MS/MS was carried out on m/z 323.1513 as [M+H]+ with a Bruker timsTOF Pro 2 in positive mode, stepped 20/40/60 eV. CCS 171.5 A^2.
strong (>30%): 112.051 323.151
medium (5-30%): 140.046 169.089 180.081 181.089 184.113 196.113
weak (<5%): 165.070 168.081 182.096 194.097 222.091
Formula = C18H18N4O2
Smiles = CN(C(=O)Cn1ncn(C)c1=O)c1ccccc1-c1ccccc1
